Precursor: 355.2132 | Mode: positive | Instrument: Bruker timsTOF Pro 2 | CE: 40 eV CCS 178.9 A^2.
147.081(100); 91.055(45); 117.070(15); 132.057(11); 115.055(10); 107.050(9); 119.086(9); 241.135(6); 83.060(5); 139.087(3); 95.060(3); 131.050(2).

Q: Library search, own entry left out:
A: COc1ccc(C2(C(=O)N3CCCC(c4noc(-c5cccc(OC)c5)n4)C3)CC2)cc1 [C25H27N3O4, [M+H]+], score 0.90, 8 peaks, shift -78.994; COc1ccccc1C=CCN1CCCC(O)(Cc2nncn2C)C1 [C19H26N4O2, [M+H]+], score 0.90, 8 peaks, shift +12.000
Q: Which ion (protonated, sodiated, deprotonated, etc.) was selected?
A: [M+H]+
Q: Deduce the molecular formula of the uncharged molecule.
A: C20H26N4O2
Q: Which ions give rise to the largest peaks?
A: 147.081 C10H11O+; 117.070 C9H9+; 91.055 C7H7+
Q: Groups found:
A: lactam; methoxy; secondary amine; benzene ring; imidazole
Q: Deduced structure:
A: COc1ccccc1C=CCNC1CCC(=O)N(C)C1c1nccn1C
